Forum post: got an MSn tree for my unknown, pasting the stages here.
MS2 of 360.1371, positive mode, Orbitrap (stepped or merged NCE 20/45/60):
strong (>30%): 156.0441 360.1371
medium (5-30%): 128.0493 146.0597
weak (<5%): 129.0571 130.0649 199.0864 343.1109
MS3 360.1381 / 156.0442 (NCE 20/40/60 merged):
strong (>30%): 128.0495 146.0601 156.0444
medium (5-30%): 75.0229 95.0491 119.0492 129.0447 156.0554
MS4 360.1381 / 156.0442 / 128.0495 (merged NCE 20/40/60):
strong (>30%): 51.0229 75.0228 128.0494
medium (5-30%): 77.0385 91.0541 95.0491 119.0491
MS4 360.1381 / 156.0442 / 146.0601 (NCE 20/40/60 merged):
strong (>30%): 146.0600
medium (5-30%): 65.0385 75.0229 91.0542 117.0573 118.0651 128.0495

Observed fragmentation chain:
C18H22N3O3S+, minus C8H16N2O2S gives C10H6NO+, minus CO gives C9H6N+
adduct	[M+H]+
formula	C18H21N3O3S
smiles	N=S1(=O)CCC2(CC1)CN(C(=O)c1ccc3ccncc3c1)CCO2
